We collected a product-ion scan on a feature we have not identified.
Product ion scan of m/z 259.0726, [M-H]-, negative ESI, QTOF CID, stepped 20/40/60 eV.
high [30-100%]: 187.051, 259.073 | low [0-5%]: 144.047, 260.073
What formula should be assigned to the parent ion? C13H11N2O4-. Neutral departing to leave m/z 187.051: C3H4O2. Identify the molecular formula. C13H12N2O4. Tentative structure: O=C(O)CCNC(=O)c1coc(-c2ccccc2)n1.
